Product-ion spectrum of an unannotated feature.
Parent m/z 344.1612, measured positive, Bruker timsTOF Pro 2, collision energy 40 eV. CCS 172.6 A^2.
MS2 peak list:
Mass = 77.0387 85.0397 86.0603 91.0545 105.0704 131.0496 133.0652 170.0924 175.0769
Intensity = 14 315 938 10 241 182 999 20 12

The [M+H]+ assignment implies a neutral mass of 344.1612 - 1.0073 = 343.1539 Da.
Only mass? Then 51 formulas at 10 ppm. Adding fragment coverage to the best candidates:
C11H21N9O2S +0.1 ppm, 100%
C15H22FN3O5 -1.2 ppm, 100%
C18H21N3O4 +2.1 ppm, 100%
Fragment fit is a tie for C18H21N3O4 and C11H21N9O2S. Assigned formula C18H21N3O4 (+2.1 ppm, RDBE 10).
With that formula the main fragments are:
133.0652 C9H9O+, loss of C9H13N3O3
131.0496 C9H7O+, loss of C9H15N3O3
105.0704 C8H9+, loss of C10H13N3O4
86.0603 C4H8NO+, loss of C14H14N2O3
85.0397 C3H5N2O+, loss of C15H17NO3
The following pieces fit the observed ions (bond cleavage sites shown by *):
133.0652 *C1CCOc2ccccc21
131.0496 *C1CCOc2ccccc21
86.0603 *C1COCCN1*
85.0397 *c1nnc(C)o1
Hit: 2-(3,4-dihydro-2H-1-benzopyran-4-yl)-1-[3-(5-methyl-1,3,4-oxadiazol-2-yl)morpholin-4-yl]ethan-1-one, C18H21N3O4, Cc1nnc(C2COCCN2C(=O)CC2CCOc3ccccc32)o1
